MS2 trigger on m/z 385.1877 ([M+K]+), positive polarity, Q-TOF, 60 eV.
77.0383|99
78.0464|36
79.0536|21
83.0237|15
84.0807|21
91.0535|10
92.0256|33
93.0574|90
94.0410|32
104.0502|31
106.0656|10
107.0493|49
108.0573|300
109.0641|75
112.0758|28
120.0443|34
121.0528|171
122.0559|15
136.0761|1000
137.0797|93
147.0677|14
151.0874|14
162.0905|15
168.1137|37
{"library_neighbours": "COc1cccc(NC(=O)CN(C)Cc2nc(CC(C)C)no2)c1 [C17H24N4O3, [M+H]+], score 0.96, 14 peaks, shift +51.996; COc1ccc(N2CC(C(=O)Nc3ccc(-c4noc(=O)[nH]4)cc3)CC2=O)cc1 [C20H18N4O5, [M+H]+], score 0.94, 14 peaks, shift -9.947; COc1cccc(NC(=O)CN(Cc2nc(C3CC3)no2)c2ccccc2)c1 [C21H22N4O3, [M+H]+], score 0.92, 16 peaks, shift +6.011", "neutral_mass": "346.2256", "formula": "C20H30N2O3", "fragments": "136.0761 C8H10NO+, 121.0528 C7H7NO+, 108.0573 C7H8O+", "smiles": "O=C(C1CCCN1C(=O)C12CC3CC(CC(C3)C1)C2)N1CCC(O)C1"}
